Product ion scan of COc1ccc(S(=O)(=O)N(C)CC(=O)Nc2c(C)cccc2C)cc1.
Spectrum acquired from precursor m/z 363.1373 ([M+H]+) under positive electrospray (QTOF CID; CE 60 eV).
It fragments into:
- intense, above 30% of base peak: 77.039 [C6H5+] 92.026 [C6H4O+] 107.050 [C7H7O+] 123.044
- moderate, 5-30%: 95.050 [C6H7O+] 135.056 79.055 [C6H7+] 171.011 [C7H7O3S+]
- faint, below 5%: 105.070 [C8H9+] 134.097 [C9H12N+]
Collision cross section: 183.4
